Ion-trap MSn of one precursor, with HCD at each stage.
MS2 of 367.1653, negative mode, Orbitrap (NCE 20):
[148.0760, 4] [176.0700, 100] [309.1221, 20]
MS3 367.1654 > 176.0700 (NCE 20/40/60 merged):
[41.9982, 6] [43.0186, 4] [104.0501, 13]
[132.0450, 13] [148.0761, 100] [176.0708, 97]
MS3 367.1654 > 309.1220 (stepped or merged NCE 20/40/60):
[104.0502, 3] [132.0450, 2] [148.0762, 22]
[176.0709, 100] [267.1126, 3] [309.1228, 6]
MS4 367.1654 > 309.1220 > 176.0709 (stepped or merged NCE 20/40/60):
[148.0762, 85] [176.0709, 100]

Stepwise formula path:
C21H23N2O4- -(C3H6O)-> C18H17N2O3- -(C8H7NO)-> C10H10NO2-
Ionization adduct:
[M-H]-
What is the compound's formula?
C21H24N2O4
Can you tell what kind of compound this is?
Organic oxygen compounds > Organooxygen compounds > Ethers
2D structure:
CC1(C)OC(C(=O)NCc2ccccc2)C(C(=O)NCc2ccccc2)O1
Name:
N~4~,N~5~-dibenzyl-2,2-dimethyl-1,3-dioxolane-4,5-dicarboxamide
